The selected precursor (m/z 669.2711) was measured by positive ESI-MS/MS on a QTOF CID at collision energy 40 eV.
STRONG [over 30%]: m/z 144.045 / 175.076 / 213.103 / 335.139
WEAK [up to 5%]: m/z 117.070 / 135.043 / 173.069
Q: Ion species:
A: [2M+H]+
Q: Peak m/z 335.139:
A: C20H19N2O3+
Q: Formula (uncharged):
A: C20H18N2O3
Q: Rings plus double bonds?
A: 13
Q: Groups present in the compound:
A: amide; nitrile; benzene ring; pyrrolidine
Q: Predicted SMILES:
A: N#CCc1cccc(C(=O)N2CCCC2c2ccc3c(c2)OCO3)c1
